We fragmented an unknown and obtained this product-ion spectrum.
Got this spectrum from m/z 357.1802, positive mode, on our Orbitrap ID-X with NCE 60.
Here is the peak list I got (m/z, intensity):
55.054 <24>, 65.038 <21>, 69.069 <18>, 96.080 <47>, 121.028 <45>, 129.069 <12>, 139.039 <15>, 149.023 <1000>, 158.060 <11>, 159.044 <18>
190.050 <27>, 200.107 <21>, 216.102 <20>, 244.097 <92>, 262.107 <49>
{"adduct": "[M+H]+", "neutral_mass": "356.1736", "fragments": "244.097 C14H14NO3+, 121.028 C7H5O2+, 96.080 C6H10N+", "formula": "C20H24N2O4", "smiles": "O=C1CCCCCN1C(=O)c1cccc(C(=O)N2CCCCCC2=O)c1"}
